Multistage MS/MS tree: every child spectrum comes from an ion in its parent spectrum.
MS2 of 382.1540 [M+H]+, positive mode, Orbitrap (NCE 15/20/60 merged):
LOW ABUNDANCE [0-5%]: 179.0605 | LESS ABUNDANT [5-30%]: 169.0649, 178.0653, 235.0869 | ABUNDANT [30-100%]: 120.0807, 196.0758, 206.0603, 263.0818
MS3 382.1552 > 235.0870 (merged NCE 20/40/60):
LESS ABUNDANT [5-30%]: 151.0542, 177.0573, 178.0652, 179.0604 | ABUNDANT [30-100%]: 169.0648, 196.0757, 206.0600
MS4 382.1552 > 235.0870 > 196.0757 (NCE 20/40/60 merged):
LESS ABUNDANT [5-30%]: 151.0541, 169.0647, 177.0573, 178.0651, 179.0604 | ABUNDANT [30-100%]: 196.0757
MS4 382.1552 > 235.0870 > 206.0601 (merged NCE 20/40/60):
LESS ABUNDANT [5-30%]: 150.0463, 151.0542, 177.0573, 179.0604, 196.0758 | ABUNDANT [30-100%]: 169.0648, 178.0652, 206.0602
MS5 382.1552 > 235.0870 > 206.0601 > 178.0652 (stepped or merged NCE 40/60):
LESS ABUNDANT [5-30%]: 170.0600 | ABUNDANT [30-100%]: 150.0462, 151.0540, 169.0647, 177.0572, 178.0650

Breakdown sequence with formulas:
C24H20N3O2+ -(C9H9NO)-> C15H11N2O+ -(C2HN)-> C13H10NO+
C24H20N3O2+ -(C9H9NO)-> C15H11N2O+ -(CH3N)-> C14H8NO+ -(CO)-> C13H8N+
- Proposed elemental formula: C24H19N3O2
- Structure, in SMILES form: N#Cc1ccccc1-c1ccccc1C(=O)NCC(=O)N1CCc2ccccc21
